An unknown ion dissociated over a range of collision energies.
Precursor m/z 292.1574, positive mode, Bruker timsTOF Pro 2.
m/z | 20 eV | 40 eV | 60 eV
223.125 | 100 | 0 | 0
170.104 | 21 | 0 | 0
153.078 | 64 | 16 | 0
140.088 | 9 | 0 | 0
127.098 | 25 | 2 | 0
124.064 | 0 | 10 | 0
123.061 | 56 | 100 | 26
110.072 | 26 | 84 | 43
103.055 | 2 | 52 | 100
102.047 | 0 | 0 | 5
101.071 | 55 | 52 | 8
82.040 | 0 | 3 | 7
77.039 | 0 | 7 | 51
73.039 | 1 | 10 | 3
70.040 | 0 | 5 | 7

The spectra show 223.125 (C12H16FN2O+) as the strongest signal at low energy, with 103.055 (C8H7+) taking its place at high energy.
1. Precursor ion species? [M+H]+
2. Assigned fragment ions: 223.125 C12H16FN2O+; 170.104 C6H12N5O+; 153.078 C6H9N4O+; 127.098 C5H11N4+; 123.061 C8H8F+; 110.072 C5H8N3+; 103.055 C8H7+; 101.071 C4H9N2O+
3. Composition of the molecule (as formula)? C14H18FN5O
4. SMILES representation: CC(NC(=O)NCCCn1cncn1)c1ccccc1F
5. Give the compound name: 1-[1-(2-fluorophenyl)ethyl]-3-[3-(1H-1,2,4-triazol-1-yl)propyl]urea
